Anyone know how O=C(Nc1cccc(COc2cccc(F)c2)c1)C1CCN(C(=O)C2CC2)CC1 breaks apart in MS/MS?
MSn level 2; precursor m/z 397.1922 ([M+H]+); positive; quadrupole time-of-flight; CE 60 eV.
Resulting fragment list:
69.034[17] [C4H5O+] 77.039[4] [C6H5+] 82.065[24] [C5H8N+] 84.081[78] [C5H10N+] 94.065[18] [C6H8N+] 106.065[4] [C7H8N+] 112.076[100] [C6H10NO+] 157.089[5]
